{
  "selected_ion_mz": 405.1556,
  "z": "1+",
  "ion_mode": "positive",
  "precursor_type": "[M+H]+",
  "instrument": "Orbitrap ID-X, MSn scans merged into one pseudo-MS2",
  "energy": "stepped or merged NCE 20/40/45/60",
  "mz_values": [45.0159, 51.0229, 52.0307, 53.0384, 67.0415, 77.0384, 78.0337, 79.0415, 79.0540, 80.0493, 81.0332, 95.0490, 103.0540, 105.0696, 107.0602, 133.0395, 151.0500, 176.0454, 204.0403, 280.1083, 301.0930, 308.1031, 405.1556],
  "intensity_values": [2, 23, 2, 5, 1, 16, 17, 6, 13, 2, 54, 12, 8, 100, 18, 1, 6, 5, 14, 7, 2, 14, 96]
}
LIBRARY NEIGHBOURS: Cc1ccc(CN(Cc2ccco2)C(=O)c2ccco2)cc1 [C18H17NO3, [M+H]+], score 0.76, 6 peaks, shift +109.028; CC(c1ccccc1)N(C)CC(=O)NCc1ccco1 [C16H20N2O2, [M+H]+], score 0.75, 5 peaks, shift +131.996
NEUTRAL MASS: 404.1485
CANDIDATE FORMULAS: C22H20N4O4 (-0.3 ppm), C21H28Cl2F2O (-0.5 ppm), C15H17F5N8 (-3.2 ppm); 76 CHNOPSFCl formulas within 5 ppm
FORMULA: C22H20N4O4
PRECURSOR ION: C22H21N4O4+
FRAGMENTS: 105.0696 C8H9+; 81.0332 C5H5O+; 78.0337 C5H4N+; 77.0384 C6H5+; 51.0229 C4H3+
GROUPS: amide, benzene ring, pyridine, furan, pyrimidine
SMILES: O=C(Cn1c(=O)n(CCc2ccccc2)c(=O)c2ncccc21)NCc1ccco1
